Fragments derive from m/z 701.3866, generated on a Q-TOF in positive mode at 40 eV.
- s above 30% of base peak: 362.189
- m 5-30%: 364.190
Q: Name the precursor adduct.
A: [2M+Na]+
Q: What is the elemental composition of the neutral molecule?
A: C17H29N3O2S
Q: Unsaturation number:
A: 5
